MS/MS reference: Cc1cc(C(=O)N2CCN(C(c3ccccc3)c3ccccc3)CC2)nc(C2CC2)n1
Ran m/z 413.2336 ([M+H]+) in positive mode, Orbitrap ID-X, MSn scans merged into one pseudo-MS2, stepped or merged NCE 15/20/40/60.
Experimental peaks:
mass | norm. int. | Annotation
:--- | :--- | :---
63.023 | 2 | 
74.015 | 3 | 
76.031 | 2 | C6H4+
77.038 | 2 | C6H5+
87.023 | 3 | C7H3+
98.015 | 4 | C8H2+
102.046 | 3 | C8H6+
111.023 | 3 | 
115.054 | 8 | C9H7+
126.046 | 6 | C10H6+
128.062 | 7 | C10H8+
139.054 | 4 | 
141.070 | 4 | C11H9+
150.046 | 19 | 
151.054 | 7 | 
152.062 | 52 | 
162.046 | 2 | C13H6+
165.070 | 51 | C13H9+
166.078 | 12 | C13H10+
167.085 | 100 | C13H11+
